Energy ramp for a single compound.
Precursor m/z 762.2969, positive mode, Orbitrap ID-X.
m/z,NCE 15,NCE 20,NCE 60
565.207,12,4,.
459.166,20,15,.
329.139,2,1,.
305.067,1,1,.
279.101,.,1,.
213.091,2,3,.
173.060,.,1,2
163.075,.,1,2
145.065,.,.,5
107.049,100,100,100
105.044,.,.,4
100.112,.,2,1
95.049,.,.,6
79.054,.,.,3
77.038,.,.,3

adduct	[M+NH4]+
formula	C37H44O16
class	Organooxygen compounds / Carbohydrates and carbohydrate conjugates
smiles	CC(=O)OC(C)C(O)(Cc1ccc(O)cc1)C(=O)OC(C)C(O)(Cc1ccc(O)cc1)C(=O)OCc1ccc(OC2OC(CO)C(O)C(O)C2O)cc1
